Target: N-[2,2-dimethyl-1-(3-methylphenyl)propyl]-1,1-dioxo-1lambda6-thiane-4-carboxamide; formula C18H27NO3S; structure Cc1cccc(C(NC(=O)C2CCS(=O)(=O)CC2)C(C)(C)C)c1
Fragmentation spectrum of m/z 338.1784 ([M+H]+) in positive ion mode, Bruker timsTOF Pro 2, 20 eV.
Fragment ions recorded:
large (> 30 %): 161.133
medium (5–30 %): 105.070	119.086	338.179
small (≤ 5 %): 69.070	161.027	178.054
